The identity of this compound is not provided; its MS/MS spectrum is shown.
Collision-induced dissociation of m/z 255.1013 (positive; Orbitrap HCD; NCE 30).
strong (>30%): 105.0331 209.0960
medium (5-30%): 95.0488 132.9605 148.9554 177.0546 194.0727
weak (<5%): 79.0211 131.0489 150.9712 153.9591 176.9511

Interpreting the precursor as [M+H]+ gives M = 255.1013 - 1.0073, i.e. 254.0940 Da.
Exam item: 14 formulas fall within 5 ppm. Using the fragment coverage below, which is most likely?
C6H12F2N6O3 +0.5 ppm, 90%
C16H14O3 -1.1 ppm, 90%
C11H15ClN4O +2.3 ppm, 52%
Rather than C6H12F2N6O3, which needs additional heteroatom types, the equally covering C16H14O3 is selected (-1.1 ppm, RDBE 10).
Interpretation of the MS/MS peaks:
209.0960 C15H13O+, loss of formic acid (or H2O + CO) (CH2O2)
194.0727 C14H10O+, loss of C2H5O2
177.0546 C10H9O3+, loss of benzene (C6H6)
131.0489 C9H7O+, loss of C7H8O2
105.0331 C7H5O+, loss of C9H10O2; benzoyl
What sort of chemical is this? Benzophenones
Structure: CC(C(=O)O)c1cccc(C(=O)c2ccccc2)c1 (C16H14O3).
